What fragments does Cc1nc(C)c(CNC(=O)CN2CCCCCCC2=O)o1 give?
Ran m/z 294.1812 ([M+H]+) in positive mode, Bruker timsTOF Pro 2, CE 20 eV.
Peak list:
No.;mz;relative abundance
1;110.061;19.3
2;112.113;3.2
3;140.108;33.5
4;168.103;100.0
